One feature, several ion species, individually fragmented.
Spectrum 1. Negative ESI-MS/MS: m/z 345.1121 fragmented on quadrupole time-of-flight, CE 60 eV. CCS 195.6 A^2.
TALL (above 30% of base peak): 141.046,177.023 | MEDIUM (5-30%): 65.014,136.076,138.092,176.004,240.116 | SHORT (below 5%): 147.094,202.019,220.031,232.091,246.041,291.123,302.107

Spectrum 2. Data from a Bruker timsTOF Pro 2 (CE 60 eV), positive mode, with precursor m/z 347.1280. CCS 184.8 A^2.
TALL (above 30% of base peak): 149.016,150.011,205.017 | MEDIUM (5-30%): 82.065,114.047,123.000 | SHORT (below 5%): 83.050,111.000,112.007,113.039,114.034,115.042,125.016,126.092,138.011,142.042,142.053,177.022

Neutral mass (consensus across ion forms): 346.1194 from 345.1121 as [M-H]-; 346.1207 from 347.1280 as [M+H]+
Question: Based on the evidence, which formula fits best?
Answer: C17H19ClN4O2
Question: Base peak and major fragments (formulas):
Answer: from the [M-H]- precursor, 240.116 C14H14N3O-, 177.023 C9H6ClN2-, 141.046 C9H5N2-, 136.076 C8H10NO-, 65.014 C3HN2-
Question: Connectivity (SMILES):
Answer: c1(-c2cc(C(=O)N3CCC(CC(N)=O)CC3)n[nH]2)ccccc1Cl
Question: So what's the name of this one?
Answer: 2-{1-[5-(2-chlorophenyl)-1H-pyrazole-3-carbonyl]piperidin-4-yl}acetamide
